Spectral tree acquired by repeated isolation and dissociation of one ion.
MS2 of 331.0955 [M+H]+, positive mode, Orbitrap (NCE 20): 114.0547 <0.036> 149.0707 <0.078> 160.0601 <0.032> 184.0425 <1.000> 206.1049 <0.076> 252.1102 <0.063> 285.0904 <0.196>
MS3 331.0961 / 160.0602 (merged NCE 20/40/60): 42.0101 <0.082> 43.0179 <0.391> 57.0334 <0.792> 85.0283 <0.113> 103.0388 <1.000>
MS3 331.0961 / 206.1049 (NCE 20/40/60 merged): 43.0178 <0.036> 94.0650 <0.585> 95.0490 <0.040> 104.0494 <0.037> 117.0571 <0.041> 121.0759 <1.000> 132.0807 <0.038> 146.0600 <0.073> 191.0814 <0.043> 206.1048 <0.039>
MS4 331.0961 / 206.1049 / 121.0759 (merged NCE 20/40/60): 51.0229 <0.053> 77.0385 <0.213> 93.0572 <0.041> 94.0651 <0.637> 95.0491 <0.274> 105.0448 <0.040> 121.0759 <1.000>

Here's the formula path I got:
C13H19N2O6S+, minus C7H9NO2S gives C6H10NO4+
C13H19N2O6S+, minus C2H5O4S gives C11H14N2O2+, minus C4H5O2 gives C7H9N2+
1. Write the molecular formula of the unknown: C13H18N2O6S
2. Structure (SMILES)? O=C(O)C(C)(OC)C(=O)NCc1ccccc1NS(C)(=O)=O
